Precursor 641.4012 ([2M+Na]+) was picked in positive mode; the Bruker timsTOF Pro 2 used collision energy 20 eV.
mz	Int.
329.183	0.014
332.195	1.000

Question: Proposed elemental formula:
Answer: C16H27N3O3
